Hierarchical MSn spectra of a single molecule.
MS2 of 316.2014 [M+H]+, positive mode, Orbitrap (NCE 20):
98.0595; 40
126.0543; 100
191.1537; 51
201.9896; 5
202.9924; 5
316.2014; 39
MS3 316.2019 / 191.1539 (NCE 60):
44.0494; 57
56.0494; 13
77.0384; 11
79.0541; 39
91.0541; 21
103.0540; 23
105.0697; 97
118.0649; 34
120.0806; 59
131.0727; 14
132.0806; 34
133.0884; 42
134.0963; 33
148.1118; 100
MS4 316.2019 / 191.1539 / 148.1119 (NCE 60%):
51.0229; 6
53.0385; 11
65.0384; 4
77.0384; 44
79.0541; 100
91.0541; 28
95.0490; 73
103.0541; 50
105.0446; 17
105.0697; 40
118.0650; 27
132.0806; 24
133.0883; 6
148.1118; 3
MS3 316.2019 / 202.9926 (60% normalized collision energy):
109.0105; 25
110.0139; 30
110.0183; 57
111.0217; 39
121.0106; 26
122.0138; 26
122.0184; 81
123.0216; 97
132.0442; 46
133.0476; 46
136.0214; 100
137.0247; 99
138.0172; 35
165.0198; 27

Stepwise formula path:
C18H26N3O2+, minus C6H7NO2 gives C12H19N2+, minus C2H5N gives C10H14N+
What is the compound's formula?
C18H25N3O2
Chemical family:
Organoheterocyclic compounds > Diazinanes > Piperazines
Best-matching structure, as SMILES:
Cc1cccc(C)c1N1CCN(C(=O)CN2CCCC2=O)CC1
